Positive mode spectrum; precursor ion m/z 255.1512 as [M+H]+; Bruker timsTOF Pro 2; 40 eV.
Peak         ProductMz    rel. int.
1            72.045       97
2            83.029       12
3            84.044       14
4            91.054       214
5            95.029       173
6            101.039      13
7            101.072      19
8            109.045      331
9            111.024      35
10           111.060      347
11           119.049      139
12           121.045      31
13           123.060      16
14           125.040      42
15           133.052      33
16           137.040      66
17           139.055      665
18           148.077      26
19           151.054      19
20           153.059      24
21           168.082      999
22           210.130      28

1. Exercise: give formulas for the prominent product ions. 168.082 C9H11FNO+; 139.055 C8H8FO+; 119.049 C8H7O+; 111.060 C7H8F+; 109.045 C7H6F+; 95.029 C6H4F+; 91.054 C7H7+; 72.045 C3H6NO+
2. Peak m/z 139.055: C8H8FO+
3. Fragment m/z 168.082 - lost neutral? C4H9NO
4. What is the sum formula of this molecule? C13H19FN2O2
5. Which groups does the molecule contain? amide; tertiary amine; benzene ring; aryl fluoride
6. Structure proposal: CC(C)N(CCOc1ccc(F)cc1)CC(N)=O
7. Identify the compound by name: 2-{[2-(4-fluorophenoxy)ethyl](propan-2-yl)amino}acetamide
